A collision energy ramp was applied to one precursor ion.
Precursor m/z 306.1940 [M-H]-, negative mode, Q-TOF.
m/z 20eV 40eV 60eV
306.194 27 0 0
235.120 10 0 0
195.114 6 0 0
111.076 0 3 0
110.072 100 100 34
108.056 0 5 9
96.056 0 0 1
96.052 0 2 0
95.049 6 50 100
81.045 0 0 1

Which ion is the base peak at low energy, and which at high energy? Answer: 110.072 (C5H8N3-) and 95.049 (C6H7O-), respectively.
fragments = 110.072 C5H8N3-; 95.049 C6H7O-
formula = C15H25N5O2
smiles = Cc1cc(NC(=O)NC(C(=O)N2CCCC2)C(C)C)n(C)n1
